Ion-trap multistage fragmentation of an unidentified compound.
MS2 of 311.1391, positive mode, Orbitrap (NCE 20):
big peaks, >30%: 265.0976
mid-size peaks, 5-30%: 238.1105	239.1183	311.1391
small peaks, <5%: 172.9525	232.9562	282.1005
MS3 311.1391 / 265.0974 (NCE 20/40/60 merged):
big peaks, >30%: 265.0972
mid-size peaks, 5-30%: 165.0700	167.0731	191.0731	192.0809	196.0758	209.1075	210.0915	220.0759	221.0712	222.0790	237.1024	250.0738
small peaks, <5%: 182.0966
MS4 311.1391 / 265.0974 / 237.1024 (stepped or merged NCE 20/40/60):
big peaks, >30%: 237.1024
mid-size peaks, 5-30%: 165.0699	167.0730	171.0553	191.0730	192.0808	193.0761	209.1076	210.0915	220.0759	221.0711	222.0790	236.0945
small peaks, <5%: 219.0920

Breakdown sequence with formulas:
C18H19N2O3+, minus C2H6O gives C16H13N2O2+, minus CO gives C15H13N2O+
{"adduct": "[M+H]+", "formula": "C18H18N2O3", "smiles": "CCOC(=O)c1c(C)[nH]c(C=C2C(=O)Nc3ccccc32)c1C", "name": "VEGF Receptor 2 Kinase Inhibitor I"}
